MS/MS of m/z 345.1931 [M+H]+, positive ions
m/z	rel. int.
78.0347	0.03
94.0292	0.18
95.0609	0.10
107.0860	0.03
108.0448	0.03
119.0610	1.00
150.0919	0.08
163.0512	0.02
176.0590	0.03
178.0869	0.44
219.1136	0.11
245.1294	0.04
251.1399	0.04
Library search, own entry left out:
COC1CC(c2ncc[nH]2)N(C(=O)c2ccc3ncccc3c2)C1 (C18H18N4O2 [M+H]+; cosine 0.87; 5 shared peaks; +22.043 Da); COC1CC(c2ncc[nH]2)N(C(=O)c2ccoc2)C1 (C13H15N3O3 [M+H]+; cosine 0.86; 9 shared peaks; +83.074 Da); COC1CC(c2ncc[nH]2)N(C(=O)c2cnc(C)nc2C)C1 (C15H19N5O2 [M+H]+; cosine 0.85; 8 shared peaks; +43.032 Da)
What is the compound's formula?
C18H24N4O3
Q: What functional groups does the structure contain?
amide, methoxy, pyridine, pyrrolidine, imidazole
Compound:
4-[(4R)-2-(1H-imidazol-2-yl)-4-methoxypyrrolidine-1-carbonyl]-6-(2-methylpropyl)pyridin-2-ol
Structure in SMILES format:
CC(C)Cc1cc(C(=O)N2CC(OC)CC2c2ncc[nH]2)cc(O)n1
MS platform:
Bruker timsTOF Pro 2
Collision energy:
40 eV
Collision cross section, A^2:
190.7
